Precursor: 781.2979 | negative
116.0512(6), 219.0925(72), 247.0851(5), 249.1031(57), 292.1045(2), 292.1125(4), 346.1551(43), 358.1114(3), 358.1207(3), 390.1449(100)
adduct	[2M-H]-
formula	C22H21N3O4
smiles	c1cc(OC)cc(-c2nn(-c3ccccc3)cc2C(=O)N2CCC(C(=O)O)C2)c1
instrument	Bruker timsTOF Pro 2
collision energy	60 eV
ccs	275.0
